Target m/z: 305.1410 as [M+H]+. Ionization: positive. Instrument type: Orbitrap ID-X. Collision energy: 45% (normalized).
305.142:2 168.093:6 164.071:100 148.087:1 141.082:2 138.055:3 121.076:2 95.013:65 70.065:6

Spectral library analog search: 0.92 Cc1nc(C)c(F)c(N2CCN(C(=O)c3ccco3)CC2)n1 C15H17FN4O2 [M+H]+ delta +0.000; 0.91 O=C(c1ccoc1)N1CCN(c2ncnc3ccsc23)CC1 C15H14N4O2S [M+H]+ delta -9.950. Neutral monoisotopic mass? 304.1336. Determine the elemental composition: C15H17FN4O2. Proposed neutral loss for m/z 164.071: C6H8FN3. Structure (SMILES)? c1(F)c(CC)ncnc1N1CCN(C(=O)c2ccco2)CC1.
